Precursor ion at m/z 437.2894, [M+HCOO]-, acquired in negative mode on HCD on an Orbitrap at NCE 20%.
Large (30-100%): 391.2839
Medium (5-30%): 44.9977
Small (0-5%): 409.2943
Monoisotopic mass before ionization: 392.2927
Possible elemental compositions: C25H41FS (-0.3 ppm), C18H41N4O3P (-1.1 ppm), C20H36N6O2 (+3.1 ppm), C24H40O4 (-3.7 ppm); 9 CHNOPSFCl formulas within 5 ppm
Empirical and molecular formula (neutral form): C24H40O4
Label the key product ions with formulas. 391.2839 C24H39O4-, 44.9977 CHO2-
Canonical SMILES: CC(CCC(=O)O)C1CCC2C3C(O)CC4CC(O)CCC4(C)C3CCC12C
Reported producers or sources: Homo sapiens
